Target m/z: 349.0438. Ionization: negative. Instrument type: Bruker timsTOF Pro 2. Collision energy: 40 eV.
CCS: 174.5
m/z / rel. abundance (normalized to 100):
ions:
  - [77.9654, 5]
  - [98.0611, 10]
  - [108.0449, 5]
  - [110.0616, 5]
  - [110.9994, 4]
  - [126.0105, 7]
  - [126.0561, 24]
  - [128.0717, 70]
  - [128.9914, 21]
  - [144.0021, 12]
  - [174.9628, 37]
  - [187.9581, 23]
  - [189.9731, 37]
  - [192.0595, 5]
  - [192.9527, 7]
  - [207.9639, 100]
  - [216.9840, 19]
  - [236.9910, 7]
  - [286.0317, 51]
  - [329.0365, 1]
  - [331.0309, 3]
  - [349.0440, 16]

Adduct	[M-H]-
Neutral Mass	350.0503
Formula	C13H16ClFN2O4S
Rdbe	6
Smiles	NC(=O)C1(CNS(=O)(=O)c2cc(Cl)ccc2F)CCOCC1
